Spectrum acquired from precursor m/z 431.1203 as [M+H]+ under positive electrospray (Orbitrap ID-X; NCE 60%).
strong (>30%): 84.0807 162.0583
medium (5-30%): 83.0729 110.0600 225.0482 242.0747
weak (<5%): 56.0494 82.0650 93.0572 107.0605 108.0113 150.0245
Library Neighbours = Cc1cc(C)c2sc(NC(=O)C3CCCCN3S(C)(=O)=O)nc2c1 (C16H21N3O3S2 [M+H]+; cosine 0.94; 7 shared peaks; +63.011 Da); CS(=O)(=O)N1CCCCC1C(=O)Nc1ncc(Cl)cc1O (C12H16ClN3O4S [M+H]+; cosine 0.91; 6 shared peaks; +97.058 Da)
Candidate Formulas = C20H22N4O3S2 (-0.7 ppm), C22H17F3N2O4 (-2.4 ppm), C17H23FN4O4S2 (-3.4 ppm), C15H26O12S (-3.4 ppm); 136 CHNOPSFCl formulas within 5 ppm
Formula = C20H22N4O3S2
Fragments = 242.0747 C13H12N3S+, 225.0482 C13H9N2S+, 162.0583 C6H12NO2S+, 110.0600 C6H8NO+, 84.0807 C5H10N+, 83.0729 C5H9N+
Diagnostic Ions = 84.0807 = tetrahydropyridinium (piperidine type)
Rdbe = 12
Smiles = CS(=O)(=O)N1CCCCC1C(=O)N(Cc1ccccn1)c1nc2ccccc2s1
